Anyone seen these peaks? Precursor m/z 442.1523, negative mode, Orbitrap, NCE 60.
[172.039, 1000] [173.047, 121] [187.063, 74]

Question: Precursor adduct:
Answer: [M-H]-
Question: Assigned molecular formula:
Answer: C24H21N5O4
Question: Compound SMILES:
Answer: COc1ccccc1-c1ccc(=O)n(CC(=O)Nc2ccccc2-c2ccc(=O)n(C)n2)n1
